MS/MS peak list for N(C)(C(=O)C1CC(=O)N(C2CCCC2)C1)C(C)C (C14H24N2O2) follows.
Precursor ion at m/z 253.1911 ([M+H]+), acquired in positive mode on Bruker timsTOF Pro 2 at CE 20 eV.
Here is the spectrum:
98.097 100 C6H12N+
156.103 73 C8H14NO2+
185.129 56 C9H17N2O2+
253.192 52 C14H25N2O2+
143.083 19 C6H11N2O2+
114.056 10 C5H8NO2+
